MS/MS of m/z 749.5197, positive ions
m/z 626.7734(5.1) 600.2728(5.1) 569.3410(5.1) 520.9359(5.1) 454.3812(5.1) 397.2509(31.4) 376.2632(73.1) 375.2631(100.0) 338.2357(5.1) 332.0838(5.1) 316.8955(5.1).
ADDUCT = [2M+H]+
NEUTRAL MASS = 374.2569
FORMULA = C22H34N2O3
INSTRUMENT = Bruker timsTOF Pro 2
COLLISION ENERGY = 20 eV
CCS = 274.6
